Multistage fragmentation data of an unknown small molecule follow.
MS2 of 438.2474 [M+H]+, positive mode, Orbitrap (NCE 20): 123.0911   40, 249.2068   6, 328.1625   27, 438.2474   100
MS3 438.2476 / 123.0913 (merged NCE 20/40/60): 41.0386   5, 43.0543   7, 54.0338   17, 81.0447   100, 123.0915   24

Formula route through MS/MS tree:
C22H31F3N5O+, minus C15H20F3N3O gives C7H11N2+
Q: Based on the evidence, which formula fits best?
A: C22H30F3N5O
Q: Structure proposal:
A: CC(C(=O)Nc1ccccc1C(F)(F)F)N1CCCN(Cc2nccn2C(C)C)CC1
